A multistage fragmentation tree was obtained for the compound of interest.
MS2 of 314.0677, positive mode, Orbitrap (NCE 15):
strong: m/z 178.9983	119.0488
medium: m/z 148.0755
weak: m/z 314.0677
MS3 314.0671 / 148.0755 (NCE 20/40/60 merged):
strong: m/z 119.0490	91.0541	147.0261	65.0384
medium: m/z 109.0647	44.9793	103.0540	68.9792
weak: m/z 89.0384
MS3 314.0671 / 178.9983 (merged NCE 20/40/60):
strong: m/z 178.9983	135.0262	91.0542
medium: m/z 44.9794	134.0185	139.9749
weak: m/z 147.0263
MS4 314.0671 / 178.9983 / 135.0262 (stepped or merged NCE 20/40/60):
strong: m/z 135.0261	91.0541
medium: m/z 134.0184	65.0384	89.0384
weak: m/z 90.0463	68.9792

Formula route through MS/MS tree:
C17H16NOS2+, minus C8H6S2 gives C9H10NO+
C17H16NOS2+, minus C8H9NO gives C9H7S2+, minus CS gives C8H7S+
Which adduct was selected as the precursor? [M+H]+
From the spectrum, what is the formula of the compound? C17H15NOS2
Annotation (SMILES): c1cccc(C)c1C(=O)NCc1cc(-c2ccsc2)cs1
